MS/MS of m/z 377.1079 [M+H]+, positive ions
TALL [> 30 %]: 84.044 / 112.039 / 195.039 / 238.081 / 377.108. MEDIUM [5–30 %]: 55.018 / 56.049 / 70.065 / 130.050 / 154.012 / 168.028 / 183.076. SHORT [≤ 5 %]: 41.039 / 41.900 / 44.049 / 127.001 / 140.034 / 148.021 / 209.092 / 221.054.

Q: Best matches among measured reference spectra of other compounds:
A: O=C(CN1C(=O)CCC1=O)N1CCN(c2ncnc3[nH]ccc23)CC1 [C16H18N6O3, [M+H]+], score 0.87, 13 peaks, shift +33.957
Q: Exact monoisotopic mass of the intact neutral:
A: 376.1005
Q: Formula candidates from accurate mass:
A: C17H17FN4O3S (+0.2 ppm), C11H18FN8O2PS (+3.0 ppm), C13H16F3N6O2P (-4.8 ppm); 72 CHNOPSFCl formulas within 5 ppm
Q: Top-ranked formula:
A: C17H17FN4O3S
Q: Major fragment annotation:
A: 238.081 C11H13FN3S+; 112.039 C5H6NO2+; 84.044 C4H6NO+
Q: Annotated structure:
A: O=C(CN1C(=O)CCC1=O)N1CCN(c2nc3c(F)cccc3s2)CC1
Q: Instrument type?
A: Orbitrap ID-X, MSn scans merged into one pseudo-MS2
Q: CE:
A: merged NCE 20/40/45/60
